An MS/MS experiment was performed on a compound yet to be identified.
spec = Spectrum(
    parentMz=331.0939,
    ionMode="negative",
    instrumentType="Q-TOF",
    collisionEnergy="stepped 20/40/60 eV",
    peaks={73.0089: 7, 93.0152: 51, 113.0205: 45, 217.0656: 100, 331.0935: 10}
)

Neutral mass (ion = [M-H]-): 331.0939 + 1.0073 = 332.1012 Da.
Accurate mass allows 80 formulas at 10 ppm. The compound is C14H18F2N2O3S (+1.7 ppm, 6 rings plus double bonds).
Going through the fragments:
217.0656 C8H13N2O3S-, loss of C6H4F2
113.0205 C6H3F2-, loss of C8H14N2O3S
93.0152 C6H2F-, loss of C8H15FN2O3S
73.0089 C6H-, loss of C8H16F2N2O3S
Our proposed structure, CC1(CS(=O)(=O)NCCNC(=O)c2c(F)cccc2F)CC1, matches the formula C14H18F2N2O3S.
